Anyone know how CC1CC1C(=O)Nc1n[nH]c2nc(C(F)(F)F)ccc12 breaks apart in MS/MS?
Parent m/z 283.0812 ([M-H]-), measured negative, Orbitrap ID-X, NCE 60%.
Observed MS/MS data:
**LOW ABUNDANCE [below 5%]** 200.0318
**LESS ABUNDANT [5-30%]** 116.0253 133.0205 146.0223 154.0219 181.0332 186.0285
**ABUNDANT [above 30% of base peak]** 201.0395
